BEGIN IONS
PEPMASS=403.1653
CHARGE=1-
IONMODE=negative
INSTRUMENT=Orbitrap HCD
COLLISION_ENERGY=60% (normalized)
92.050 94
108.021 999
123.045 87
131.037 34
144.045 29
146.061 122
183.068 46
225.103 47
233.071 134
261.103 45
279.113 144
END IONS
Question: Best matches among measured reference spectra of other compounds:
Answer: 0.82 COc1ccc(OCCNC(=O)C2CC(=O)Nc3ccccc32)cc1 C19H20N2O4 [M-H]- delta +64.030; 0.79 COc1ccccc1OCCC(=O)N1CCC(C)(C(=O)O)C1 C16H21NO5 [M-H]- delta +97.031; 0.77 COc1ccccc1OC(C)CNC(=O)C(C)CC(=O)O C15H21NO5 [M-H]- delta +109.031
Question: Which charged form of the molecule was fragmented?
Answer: [M-H]-
Question: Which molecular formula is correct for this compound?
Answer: C24H24N2O4
Question: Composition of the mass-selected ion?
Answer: C24H23N2O4-
Question: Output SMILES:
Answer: COc1ccc(OC(C)C(=O)Nc2ccccc2C(=O)NCc2ccccc2)cc1
Question: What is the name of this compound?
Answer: N-benzyl-2-{[2-(4-methoxyphenoxy)propanoyl]amino}benzamide
